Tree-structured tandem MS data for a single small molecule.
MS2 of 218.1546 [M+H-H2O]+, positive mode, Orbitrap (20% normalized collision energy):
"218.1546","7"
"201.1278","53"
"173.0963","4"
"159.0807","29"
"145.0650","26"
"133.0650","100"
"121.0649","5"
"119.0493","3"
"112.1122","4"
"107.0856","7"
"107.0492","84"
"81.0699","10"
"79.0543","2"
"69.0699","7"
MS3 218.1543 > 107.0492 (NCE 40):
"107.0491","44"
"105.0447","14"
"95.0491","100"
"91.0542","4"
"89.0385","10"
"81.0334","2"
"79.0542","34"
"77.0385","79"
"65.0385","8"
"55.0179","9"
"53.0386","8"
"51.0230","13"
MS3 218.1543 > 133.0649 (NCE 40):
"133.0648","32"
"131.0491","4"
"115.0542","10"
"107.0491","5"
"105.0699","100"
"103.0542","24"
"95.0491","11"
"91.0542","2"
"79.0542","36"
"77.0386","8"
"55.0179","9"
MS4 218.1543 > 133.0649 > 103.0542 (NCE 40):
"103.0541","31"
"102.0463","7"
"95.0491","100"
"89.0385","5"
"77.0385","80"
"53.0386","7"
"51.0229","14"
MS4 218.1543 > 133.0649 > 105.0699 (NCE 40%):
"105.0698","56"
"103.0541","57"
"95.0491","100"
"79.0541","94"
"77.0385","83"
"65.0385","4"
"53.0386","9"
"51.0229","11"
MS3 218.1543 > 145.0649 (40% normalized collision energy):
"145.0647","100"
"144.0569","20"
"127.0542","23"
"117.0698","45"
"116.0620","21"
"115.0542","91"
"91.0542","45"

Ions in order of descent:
C14H20NO+ -(C7H13N)-> C7H7O+
C14H20NO+ -(C5H11N)-> C9H9O+ -(CH2O)-> C8H7+
C14H20NO+ -(C5H11N)-> C9H9O+ -(CO)-> C8H9+
C14H20NO+ -(C4H11N)-> C10H9O+
formula	C14H21NO2
class	Organic oxygen compounds > Organooxygen compounds > Alcohols and polyols
smiles	NCC(c1ccc(O)cc1)C1(O)CCCCC1
